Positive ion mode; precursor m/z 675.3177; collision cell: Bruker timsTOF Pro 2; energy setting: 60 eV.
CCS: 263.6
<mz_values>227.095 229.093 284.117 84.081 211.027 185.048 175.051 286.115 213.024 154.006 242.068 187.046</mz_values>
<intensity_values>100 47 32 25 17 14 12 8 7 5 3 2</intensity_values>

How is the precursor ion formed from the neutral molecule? [2M+H]+
Write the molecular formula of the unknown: C17H24ClN3O2
Structure, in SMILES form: CC(C)N(C)C(=O)c1ccc(Cl)c(NC(=O)CNCC2CC2)c1
